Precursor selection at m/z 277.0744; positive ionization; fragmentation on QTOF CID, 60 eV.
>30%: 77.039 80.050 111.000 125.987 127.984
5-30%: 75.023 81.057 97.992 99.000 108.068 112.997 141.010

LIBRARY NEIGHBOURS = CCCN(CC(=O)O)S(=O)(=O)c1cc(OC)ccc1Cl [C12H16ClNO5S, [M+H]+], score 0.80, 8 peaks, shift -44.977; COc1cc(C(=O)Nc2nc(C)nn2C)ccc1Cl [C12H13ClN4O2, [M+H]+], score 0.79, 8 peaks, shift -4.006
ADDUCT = [M+H]+
CANDIDATE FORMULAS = C7H12F4N4OS (+1.2 ppm), C14H13ClN2O2 (+2.1 ppm), C11H14ClFN2O3 (-2.1 ppm), C6H17ClN4O4S (+4.4 ppm), C8H14F2O8 (+5.3 ppm); 44 CHNOPSFCl formulas within 10 ppm
FORMULA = C14H13ClN2O2
FRAGMENTS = 125.987 C6H3ClO+, 111.000 C6H4Cl+, 108.068 C6H8N2+, 80.050 C5H6N+, 77.039 C6H5+
GROUPS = amide; methoxy; benzene ring; pyridine; aryl chloride
NAME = 3-chloro-5-methoxy-N-(5-methylpyridin-3-yl)benzamide
SMILES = COc1cc(Cl)cc(C(=O)Nc2cncc(C)c2)c1
